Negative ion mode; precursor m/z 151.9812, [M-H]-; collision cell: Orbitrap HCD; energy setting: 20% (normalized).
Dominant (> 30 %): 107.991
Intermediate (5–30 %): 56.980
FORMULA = C6H3NO2S
NEUTRAL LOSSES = CO2 (carbon dioxide) to 107.991
SMILES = N#Cc1ccc(C(=O)O)s1
